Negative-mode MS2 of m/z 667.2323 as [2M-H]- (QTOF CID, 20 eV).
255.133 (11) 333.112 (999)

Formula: C13H22N2O6S. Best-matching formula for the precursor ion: C26H43N4O12S2-. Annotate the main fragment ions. 333.112 C13H21N2O6S-. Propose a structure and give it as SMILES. CS(=O)(=O)N(CC(=O)O)CC1CN(C(=O)CC2CC2)CCO1.
